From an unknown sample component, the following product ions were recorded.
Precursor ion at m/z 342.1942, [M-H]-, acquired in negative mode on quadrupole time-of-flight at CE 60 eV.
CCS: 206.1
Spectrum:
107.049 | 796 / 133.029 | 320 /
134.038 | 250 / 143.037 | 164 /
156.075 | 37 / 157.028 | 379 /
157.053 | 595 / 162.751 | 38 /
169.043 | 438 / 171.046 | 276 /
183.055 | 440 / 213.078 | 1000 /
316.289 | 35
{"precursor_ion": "C18H24N5O2-", "fragments": "213.078 C11H9N4O-, 183.055 C11H7N2O-, 107.049 C7H7O-", "formula": "C18H25N5O2", "rdbe": "9", "groups": "methoxy, urea, pyridine, piperidine, pyrazole", "smiles": "COCC1CCCN(C(=O)Nc2ccc(-n3nc(C)cc3C)nc2)C1"}
